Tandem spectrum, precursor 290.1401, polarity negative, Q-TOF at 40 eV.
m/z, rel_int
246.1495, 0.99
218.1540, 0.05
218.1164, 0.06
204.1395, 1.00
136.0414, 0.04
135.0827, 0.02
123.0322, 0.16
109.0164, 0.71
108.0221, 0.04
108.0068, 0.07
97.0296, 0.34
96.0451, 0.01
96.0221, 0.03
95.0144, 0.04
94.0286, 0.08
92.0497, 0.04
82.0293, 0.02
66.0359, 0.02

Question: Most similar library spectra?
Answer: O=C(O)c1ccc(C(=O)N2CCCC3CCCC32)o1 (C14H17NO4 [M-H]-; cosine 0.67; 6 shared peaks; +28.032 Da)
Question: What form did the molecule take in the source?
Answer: [M-H]-
Question: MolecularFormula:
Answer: C16H21NO4
Question: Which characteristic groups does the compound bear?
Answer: carboxylic acid, amide, pyrrolidine, furan
Question: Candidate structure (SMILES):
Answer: c1cc(C(=O)N2CCCC2C2CCCCC2)oc1C(=O)O
